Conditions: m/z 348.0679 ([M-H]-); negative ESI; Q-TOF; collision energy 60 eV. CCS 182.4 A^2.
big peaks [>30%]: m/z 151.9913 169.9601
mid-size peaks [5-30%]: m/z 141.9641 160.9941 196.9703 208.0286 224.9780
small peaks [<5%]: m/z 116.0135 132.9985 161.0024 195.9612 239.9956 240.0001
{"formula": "C15H16ClN5OS", "fragments": "224.9780 C8H4ClN3OS-; 208.0286 C9H7ClN3O-", "smiles": "COc1ccc(Cl)cc1-c1nnc(SCCc2ccnn2C)[nH]1"}
